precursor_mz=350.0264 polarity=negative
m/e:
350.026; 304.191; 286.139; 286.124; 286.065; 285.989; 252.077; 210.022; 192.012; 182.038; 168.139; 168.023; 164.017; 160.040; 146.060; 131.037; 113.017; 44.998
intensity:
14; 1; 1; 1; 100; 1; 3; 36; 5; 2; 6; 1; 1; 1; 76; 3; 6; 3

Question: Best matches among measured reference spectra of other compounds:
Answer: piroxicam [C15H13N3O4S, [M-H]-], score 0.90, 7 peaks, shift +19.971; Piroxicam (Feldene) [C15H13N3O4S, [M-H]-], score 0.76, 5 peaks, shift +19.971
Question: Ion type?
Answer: [M-H]-
Question: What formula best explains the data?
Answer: C14H13N3O4S2
Question: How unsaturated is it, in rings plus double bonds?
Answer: 10
Question: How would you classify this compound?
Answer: Organoheterocyclic compounds > Benzothiazines
Question: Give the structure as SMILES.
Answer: Cc1cnc(NC(=O)C2=C(O)c3ccccc3S(=O)(=O)N2C)s1
Question: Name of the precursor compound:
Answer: meloxicam
Question: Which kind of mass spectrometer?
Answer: Orbitrap ID-X
Question: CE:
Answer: 20% (normalized)
